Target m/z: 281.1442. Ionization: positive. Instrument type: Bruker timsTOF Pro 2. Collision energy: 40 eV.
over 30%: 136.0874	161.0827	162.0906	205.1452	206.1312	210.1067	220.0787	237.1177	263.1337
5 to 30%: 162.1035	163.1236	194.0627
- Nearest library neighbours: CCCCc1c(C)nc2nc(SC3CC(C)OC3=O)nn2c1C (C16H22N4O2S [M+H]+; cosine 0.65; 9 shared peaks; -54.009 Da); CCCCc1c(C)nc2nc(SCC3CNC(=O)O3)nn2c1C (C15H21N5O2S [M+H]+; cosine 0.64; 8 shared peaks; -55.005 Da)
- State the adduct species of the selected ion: [M+H]+
- Which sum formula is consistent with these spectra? C13H20N4OS
- For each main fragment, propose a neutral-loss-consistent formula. 263.1337 C13H19N4S+, 237.1177 C11H17N4S+, 205.1452 C11H17N4+, 161.0827 C8H9N4+
- What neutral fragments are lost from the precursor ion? H2O (water) to 263.1337
- In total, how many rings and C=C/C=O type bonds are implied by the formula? 6
- Report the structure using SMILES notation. CCCCc1c(C)nc2nc(SCCO)nn2c1C
